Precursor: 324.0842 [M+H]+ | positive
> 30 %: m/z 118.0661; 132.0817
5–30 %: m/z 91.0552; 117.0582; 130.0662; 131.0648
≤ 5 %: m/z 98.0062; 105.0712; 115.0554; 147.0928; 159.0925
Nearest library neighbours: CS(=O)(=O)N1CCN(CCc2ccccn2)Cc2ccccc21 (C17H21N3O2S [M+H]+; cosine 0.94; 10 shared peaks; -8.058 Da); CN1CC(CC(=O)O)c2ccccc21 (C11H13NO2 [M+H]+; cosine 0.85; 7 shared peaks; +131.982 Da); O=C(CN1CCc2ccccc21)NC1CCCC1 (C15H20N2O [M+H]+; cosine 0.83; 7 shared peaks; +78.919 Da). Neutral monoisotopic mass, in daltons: 323.0762. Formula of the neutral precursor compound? C14H17N3O2S2. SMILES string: CS(=O)(=O)N1CCN(Cc2nccs2)Cc2ccccc21. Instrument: Bruker timsTOF Pro 2. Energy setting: 60 eV. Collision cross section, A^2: 166.2.
